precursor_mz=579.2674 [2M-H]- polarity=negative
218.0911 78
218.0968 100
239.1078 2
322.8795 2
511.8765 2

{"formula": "C14H18N4O3", "rdbe": "8", "instrument": "Bruker timsTOF Pro 2", "collision_energy": "40 eV", "ccs": "255.4"}
